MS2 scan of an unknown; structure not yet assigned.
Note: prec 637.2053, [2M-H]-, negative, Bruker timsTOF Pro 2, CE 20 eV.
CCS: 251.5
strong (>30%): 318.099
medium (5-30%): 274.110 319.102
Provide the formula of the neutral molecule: C16H17NO6
Top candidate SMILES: COc1cc(C(=O)NCc2ccc(C(=O)O)o2)cc(OC)c1C
